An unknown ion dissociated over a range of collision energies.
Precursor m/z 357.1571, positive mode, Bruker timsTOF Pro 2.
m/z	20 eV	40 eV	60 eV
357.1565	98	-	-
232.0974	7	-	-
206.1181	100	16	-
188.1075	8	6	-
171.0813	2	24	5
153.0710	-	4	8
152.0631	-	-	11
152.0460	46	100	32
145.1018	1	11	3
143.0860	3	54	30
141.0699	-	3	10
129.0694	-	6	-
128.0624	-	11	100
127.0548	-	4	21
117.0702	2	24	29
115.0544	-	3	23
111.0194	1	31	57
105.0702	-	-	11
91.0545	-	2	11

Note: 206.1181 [C12H16NO2+] is the top peak at low CE, replaced by 128.0624 [C10H8+] once the energy is high.
Adduct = [M+H]+
Fragments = 206.1181 C12H16NO2+; 171.0813 C12H11O+; 152.0631 C12H8+; 152.0460 C6H6N3O2+; 145.1018 C11H13+; 143.0860 C11H11+; 141.0699 C11H9+; 128.0624 C10H8+
Formula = C18H20N4O4
Smiles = COc1cc(NC(=O)N2CCC(c3ccccc3C(=O)O)CC2)ncn1
